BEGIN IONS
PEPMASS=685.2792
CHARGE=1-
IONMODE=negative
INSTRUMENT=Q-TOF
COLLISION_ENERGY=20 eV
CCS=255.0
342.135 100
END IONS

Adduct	[2M-H]-
Formula	C19H21NO5
Fragments	342.135 C19H20NO5-
